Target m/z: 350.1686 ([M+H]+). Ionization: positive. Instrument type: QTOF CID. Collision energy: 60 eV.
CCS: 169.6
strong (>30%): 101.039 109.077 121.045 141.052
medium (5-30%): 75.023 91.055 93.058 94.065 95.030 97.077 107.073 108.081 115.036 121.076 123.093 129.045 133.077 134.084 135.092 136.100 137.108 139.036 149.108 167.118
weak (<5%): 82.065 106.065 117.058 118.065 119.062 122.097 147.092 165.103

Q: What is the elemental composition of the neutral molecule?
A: C18H21F2N3O2
Q: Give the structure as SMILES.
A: Cc1c(C2OCCC2C(=O)NCCc2ccc(F)c(F)c2)cnn1C
